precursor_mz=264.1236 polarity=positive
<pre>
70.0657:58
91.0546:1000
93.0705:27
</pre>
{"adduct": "[M+H]+", "neutral_mass": "263.1158", "candidate_formulas": "C14H17NO4 (+2.1 ppm), C8H18N5O3P (+6.1 ppm), C15H18FNS (+7.3 ppm); 15 CHNOPSFCl formulas within 10 ppm", "formula": "C14H17NO4", "diagnostic_ions": "91.0546 = benzyl/tropylium; 70.0657 = pyrrolinium (proline/pyrrolidine immonium)", "groups": "carboxylic acid, amide, methoxy, benzene ring, pyrrolidine", "smiles": "O=C(Cc1ccccc1OC)N1CCCC1C(=O)O", "instrument": "Bruker timsTOF Pro 2", "collision_energy": "60 eV", "ccs": "156.0"}
